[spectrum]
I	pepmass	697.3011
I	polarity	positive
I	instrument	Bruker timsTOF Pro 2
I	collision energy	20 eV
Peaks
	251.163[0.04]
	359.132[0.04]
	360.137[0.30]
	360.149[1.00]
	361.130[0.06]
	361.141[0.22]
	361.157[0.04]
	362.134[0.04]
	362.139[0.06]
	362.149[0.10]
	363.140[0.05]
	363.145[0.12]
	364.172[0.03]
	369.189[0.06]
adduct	[2M+Na]+
formula	C17H24ClN3O2
